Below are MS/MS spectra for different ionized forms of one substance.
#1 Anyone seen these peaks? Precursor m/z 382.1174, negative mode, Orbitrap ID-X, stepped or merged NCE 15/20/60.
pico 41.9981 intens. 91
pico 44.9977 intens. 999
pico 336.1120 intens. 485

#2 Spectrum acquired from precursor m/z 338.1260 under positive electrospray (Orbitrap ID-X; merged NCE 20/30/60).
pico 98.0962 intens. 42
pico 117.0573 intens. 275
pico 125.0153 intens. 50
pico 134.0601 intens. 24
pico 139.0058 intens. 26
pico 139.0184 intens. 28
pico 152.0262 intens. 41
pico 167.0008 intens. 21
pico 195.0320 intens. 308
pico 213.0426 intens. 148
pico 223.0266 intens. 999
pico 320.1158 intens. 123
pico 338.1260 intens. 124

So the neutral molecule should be 337.1192 from 382.1174 as [M+HCOO]-, 337.1187 from 338.1260 as [M+H]+.
1. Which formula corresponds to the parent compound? C16H20ClN3O3
2. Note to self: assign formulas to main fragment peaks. from the [M+H]+ precursor, 320.1158 C16H19ClN3O2+, 223.0266 C10H8ClN2O2+, 213.0426 C9H10ClN2O2+, 195.0320 C9H8ClN2O+, 117.0573 C8H7N+
3. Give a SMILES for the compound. C1C(O)C(C)CCN1C(=O)c1cc(N2CCNC2=O)ccc1Cl
